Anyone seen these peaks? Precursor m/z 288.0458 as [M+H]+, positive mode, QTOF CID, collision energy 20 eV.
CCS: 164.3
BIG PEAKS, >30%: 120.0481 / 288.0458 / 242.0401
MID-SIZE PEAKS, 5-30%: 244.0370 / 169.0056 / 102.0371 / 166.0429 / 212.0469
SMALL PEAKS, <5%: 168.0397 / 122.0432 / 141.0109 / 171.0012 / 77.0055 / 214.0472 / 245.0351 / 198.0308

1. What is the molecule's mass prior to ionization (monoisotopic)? 287.0383
2. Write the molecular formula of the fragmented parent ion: C12H15ClNO3S+
3. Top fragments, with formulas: 242.0401 C11H13ClNOS+, 212.0469 C10H11ClNO2+, 169.0056 C8H6ClO2+, 166.0429 C9H9ClN+, 141.0109 C7H6ClO+, 120.0481 C4H10NOS+, 102.0371 C4H8NS+
4. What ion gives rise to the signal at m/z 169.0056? C8H6ClO2+
5. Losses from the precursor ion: CH2O2 (formic acid (or H2O + CO)) to 242.0401
6. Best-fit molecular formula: C12H14ClNO3S
7. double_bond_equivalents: 6
8. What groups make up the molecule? carboxylic acid, tertiary amine, benzene ring, aryl chloride
9. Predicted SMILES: c1(Cl)cccc(C(C(=O)O)N2CCS(=O)CC2)c1
10. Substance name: 2-(3-chlorophenyl)-2-(1-oxo-1lambda4-thiomorpholin-4-yl)acetic acid
